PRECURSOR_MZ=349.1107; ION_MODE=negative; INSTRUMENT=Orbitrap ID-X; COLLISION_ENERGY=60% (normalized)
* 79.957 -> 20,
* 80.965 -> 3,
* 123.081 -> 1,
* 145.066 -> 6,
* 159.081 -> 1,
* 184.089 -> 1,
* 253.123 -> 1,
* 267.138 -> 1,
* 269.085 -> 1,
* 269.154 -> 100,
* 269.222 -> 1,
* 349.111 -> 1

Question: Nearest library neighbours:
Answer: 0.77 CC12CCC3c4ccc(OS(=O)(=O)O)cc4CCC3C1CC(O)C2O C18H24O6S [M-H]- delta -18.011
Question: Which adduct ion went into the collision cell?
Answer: [M-H]-
Question: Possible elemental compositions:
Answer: C12H20F5N2O2P (-0.8 ppm), C18H22O5S (-2.3 ppm), C10H21ClF2N4O5 (+3.2 ppm), C11H22N6O3S2 (-4.3 ppm), C13H25F3O3S2 (-5.0 ppm); 46 CHNOPSFCl formulas within 5 ppm
Question: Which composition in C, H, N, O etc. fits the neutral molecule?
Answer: C18H22O5S
Question: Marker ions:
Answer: 79.957 = SO3 radical anion
Question: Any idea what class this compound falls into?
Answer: Sulfated steroids
Question: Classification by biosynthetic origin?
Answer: Terpenoids; Steroids
Question: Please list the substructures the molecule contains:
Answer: ketone; sulfate ester; benzene ring; steroid-type tetracycle
Question: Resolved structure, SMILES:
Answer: CC12CCC3c4ccc(OS(=O)(=O)O)cc4CCC3C1CCC2=O
Question: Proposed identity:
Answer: Estrone sulfate
